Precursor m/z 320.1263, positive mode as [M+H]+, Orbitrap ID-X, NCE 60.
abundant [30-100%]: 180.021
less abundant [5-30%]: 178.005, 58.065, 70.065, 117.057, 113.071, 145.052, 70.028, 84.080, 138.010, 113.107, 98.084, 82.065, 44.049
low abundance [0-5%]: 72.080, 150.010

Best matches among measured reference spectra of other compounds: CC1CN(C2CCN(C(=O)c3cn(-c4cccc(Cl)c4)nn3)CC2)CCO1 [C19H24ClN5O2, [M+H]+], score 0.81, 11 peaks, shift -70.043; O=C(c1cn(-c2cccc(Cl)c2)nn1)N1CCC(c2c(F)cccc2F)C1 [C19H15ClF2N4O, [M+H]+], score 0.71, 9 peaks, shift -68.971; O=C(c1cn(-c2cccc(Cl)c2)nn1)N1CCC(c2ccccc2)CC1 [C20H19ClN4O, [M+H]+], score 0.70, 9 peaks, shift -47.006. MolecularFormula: C15H18ClN5O. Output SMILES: CN1CCCN(C(=O)c2cn(-c3cccc(Cl)c3)nn2)CC1.
